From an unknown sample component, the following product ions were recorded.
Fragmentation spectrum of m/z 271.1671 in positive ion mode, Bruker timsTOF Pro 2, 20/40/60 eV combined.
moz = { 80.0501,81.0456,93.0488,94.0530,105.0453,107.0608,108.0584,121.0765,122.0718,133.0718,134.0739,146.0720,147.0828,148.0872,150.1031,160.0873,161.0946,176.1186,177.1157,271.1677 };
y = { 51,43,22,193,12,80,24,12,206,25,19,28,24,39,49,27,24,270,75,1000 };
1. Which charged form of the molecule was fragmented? [M+H]+
2. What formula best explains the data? C14H18N6
3. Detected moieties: aniline nitrogen, piperazine
4. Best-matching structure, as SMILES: Cc1cnc(C)c(N2CCN(c3ccnnc3)CC2)n1
